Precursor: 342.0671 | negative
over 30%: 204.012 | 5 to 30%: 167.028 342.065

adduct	[M-H]-
neutral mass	343.0739
formula	C15H13N5O3S
fragments	204.012 C10H6NO2S-
groups	amide; benzene ring; thiazole
smiles	Cc1c(NC(=O)c2cnc(-c3ccc4c(c3)OCO4)s2)nnn1C
instrument	Bruker timsTOF Pro 2
collision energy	20 eV
ccs	187.5
